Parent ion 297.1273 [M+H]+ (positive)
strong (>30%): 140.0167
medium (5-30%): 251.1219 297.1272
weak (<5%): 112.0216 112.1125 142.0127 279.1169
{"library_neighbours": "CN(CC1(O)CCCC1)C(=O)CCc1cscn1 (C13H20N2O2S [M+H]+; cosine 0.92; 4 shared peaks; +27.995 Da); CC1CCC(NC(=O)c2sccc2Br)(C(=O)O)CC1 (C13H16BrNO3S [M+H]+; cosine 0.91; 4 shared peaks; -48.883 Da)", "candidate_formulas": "C14H20N2O3S (+1.9 ppm), C11H19ClF2N4O (-5.1 ppm), C14H17FN2O4 (+9.4 ppm); 33 CHNOPSFCl formulas within 10 ppm", "formula": "C14H20N2O3S", "rdbe": "6", "smiles": "CC1CCC(NC(=O)CCc2cscn2)(C(=O)O)CC1", "name": "4-methyl-1-[3-(1,3-thiazol-4-yl)propanamido]cyclohexane-1-carboxylic acid", "instrument": "Bruker timsTOF Pro 2", "collision_energy": "20 eV", "ccs": "170.8"}
